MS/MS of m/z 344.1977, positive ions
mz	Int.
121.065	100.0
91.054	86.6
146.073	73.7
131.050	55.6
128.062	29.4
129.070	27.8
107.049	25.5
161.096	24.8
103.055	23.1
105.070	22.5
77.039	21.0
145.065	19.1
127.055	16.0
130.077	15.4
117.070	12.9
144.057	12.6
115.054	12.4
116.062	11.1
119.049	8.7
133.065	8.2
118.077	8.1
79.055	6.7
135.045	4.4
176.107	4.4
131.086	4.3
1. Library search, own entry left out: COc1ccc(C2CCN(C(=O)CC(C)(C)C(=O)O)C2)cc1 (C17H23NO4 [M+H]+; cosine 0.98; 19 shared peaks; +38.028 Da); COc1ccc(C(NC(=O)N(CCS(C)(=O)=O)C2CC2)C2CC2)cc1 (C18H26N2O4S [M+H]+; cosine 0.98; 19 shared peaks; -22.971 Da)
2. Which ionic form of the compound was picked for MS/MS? [M+H]+
3. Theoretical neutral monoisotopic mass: 343.1896
4. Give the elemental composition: C19H25N3O3
5. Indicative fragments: 91.054 = benzyl/tropylium, 77.039 = phenyl
6. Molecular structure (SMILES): COc1ccc(C2CCN(C(=O)Nc3c(C)noc3C(C)C)C2)cc1
7. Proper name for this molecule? 3-(4-methoxyphenyl)-N-[3-methyl-5-(propan-2-yl)-1,2-oxazol-4-yl]pyrrolidine-1-carboxamide
8. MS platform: Bruker timsTOF Pro 2
9. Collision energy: 60 eV
10. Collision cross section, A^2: 189.9
